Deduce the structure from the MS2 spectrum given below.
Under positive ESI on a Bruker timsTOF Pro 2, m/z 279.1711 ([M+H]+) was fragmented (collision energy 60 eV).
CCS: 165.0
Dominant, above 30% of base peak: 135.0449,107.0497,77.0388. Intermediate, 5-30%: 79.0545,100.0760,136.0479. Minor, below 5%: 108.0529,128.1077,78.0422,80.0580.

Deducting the [M+H]+ adduct from the precursor gives 279.1711 - 1.0073 = 278.1638 Da.
13 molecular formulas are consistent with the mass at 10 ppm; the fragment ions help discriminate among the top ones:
C8H22N8OS +0.3 ppm, 14%
C15H22N2O3 +2.8 ppm, 92%
C10H23ClN6O +5.9 ppm, 49%
C13H19FN6 -6.1 ppm, 23%
C9H23N6O2P +6.5 ppm, 14%
Best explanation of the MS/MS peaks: C15H22N2O3 (+2.8 ppm, RDBE 6).
Can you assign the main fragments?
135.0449 C8H7O2+, loss of C7H16N2O
128.1077 C7H14NO+, loss of C8H9NO2
107.0497 C7H7O+, loss of C8H16N2O2
100.0760 C5H10NO+, loss of C10H13NO2; methylene-morpholinium
79.0545 C6H7+, loss of C9H16N2O3
77.0388 C6H5+, loss of C9H18N2O3; phenyl
Answer: C15H22N2O3, Cc1ccc(O)c(C(=O)NCCCN2CCOCC2)c1
